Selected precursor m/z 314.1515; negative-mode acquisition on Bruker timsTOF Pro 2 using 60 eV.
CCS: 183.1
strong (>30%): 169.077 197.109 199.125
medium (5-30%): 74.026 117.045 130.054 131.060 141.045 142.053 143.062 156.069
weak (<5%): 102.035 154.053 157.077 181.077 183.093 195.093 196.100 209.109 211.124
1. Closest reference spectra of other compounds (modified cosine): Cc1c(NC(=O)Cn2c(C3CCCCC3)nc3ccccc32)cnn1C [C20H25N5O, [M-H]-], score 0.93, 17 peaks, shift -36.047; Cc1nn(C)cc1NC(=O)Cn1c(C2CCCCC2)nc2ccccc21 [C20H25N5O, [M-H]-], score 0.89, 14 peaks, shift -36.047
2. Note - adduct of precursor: [M-H]-
3. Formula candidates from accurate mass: C17H21N3O3 (+1.5 ppm), C13H25F3NO2P (+4.0 ppm), C10H26FN5OS2 (+7.9 ppm); 34 CHNOPSFCl formulas within 10 ppm
4. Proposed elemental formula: C17H21N3O3
5. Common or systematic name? 2-[2-(2-cyclohexyl-1H-1,3-benzodiazol-1-yl)acetamido]acetic acid
6. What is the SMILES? O=C(O)CNC(=O)Cn1c(C2CCCCC2)nc2ccccc21
